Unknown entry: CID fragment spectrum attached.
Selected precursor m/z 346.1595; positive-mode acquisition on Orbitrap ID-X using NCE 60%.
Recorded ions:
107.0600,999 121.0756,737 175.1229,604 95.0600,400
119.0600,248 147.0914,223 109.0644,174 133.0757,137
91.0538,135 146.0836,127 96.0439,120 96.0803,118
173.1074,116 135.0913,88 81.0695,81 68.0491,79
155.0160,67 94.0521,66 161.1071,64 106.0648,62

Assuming [M+H]+, subtracting the adduct gives 346.1595 - 1.0073 = 345.1522 Da for the neutral.
Formula: C18H23N3O2S, +3.3 ppm, RDBE 9 (one of 28 candidates at 5 ppm).
Explaining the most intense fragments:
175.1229 C11H15N2+, loss of C7H9NO2S
147.0914 C9H11N2+, loss of C9H13NO2S
133.0757 C8H9N2+, loss of C10H15NO2S
121.0756 C7H9N2+, loss of C11H15NO2S
119.0600 C7H7N2+, loss of C11H17NO2S
107.0600 C6H7N2+, loss of C12H17NO2S
95.0600 C5H7N2+, loss of C13H17NO2S
Solution: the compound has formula C18H23N3O2S and SMILES Cc1cccc(S(=O)(=O)NCC2CCN(c3ccccn3)CC2)c1.
